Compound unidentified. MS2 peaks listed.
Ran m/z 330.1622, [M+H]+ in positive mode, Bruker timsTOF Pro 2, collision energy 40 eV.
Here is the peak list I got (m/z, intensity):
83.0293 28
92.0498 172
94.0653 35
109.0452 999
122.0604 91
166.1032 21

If [M+H]+ is correct, the neutral compound is 330.1622 - 1.0073 = 329.1549 Da.
Mass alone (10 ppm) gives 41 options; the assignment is C18H20FN3O2, error +2.9 ppm, RDBE 10.
The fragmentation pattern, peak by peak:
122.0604 C7H8NO+, loss of C11H13FN2O
109.0452 C7H6F+, loss of C11H15N3O2; fluorobenzyl
94.0653 C6H8N+, loss of C12H13FN2O2
92.0498 C6H6N+, loss of C12H15FN2O2
Suggested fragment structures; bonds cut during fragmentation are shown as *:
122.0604 *Cc1cccnc1OC
109.0452 *Cc1ccccc1F
94.0653 *Cc1cccnc1*
92.0498 *Cc1cccnc1*
It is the C18H20FN3O2 compound drawn as COc1ncccc1CNC(=O)N(Cc1ccccc1F)C1CC1.
